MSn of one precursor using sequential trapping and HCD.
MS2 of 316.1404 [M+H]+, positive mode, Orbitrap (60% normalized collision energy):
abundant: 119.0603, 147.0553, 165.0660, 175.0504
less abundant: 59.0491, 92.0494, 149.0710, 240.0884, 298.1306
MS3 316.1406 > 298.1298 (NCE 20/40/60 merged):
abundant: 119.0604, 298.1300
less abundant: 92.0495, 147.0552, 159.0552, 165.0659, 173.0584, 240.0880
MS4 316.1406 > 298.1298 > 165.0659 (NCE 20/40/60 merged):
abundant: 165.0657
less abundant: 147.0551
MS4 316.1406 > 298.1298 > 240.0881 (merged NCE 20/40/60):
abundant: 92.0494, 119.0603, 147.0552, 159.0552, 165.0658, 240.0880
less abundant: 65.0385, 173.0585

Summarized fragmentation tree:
C15H18N5O3+ -(H2O)-> C15H16N5O2+ -(C3H6O)-> C12H10N5O+
1. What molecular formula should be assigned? C15H17N5O3
2. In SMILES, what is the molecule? COCCn1ccc(NC(=O)c2ccc3c(c2)[nH]c(=O)n3C)n1
